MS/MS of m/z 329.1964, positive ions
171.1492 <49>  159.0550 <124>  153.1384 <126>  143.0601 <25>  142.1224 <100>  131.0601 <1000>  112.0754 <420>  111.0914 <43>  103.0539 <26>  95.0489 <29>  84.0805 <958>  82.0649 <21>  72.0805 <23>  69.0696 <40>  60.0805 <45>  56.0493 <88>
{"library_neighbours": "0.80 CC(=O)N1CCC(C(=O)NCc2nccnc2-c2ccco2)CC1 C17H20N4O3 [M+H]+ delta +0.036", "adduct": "[M+H]+", "formula": "C18H24N4O2", "name": "1-[2-(1H-indazol-6-yl)acetyl]-N-propylpiperidine-3-carboxamide", "smiles": "CCCNC(=O)C1CCCN(C(=O)Cc2ccc3cn[nH]c3c2)C1", "instrument": "Orbitrap ID-X", "collision_energy": "60% (normalized)"}
